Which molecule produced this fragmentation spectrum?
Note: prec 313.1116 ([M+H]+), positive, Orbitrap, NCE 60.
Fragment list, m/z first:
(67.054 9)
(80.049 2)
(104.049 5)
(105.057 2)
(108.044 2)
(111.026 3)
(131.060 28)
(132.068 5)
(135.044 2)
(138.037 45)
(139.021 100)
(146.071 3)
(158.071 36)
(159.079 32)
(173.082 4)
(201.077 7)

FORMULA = C16H16N4OS
SMILES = Cc1cc(C(=O)NCc2ccc(-n3ccnc3)nc2)sc1C
